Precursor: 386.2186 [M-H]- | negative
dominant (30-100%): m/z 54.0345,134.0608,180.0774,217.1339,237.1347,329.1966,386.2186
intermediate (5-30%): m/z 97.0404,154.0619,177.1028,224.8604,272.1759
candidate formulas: C12H33N7O5S (-1.3 ppm), C14H34ClN5O5 (+2.7 ppm), C20H29N5O3 (-3.0 ppm), C19H37Cl2F2N (-3.2 ppm); 23 CHNOPSFCl formulas within 5 ppm
formula: C20H29N5O3
fragments: 237.1347 C11H17N4O2-, 217.1339 C13H17N2O-, 180.0774 C8H10N3O2-, 134.0608 C8H8NO-, 54.0345 C3H4N-
smiles: O=c1cc(NCCCN2CCN(c3ccccc3OC)CC2)n(C)c(=O)n1C
name: urapidil
instrument: Orbitrap ID-X
collision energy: NCE 45
